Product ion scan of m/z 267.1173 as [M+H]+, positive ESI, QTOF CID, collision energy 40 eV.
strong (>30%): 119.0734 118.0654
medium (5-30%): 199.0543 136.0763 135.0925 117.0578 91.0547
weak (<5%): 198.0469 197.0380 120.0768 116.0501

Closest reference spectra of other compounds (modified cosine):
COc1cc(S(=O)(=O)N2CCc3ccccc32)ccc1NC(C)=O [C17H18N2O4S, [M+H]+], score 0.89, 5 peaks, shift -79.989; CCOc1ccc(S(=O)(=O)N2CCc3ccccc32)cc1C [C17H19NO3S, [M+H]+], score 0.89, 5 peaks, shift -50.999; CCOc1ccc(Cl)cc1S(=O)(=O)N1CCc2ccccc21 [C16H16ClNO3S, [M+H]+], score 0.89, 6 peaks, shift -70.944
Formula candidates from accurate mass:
C10H19FN2O3S (-0.1 ppm), C18H15FO (-2.5 ppm), C13H18N2O2S (+4.2 ppm), C9H18N2O7 (-5.2 ppm); 20 CHNOPSFCl formulas within 10 ppm
Best-fit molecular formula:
C13H18N2O2S
Which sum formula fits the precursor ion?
C13H19N2O2S+
Which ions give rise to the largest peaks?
199.0543 C8H11N2O2S+, 198.0469 C8H10N2O2S+, 119.0734 C8H9N+, 118.0654 C8H8N+, 117.0578 C8H7N+, 91.0547 C7H7+
Exam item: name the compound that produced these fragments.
1-(cyclobutylmethyl)-2,3-dihydro-1H-indole-6-sulfonamide
Give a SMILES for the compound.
NS(=O)(=O)c1ccc2c(c1)N(CC1CCC1)CC2
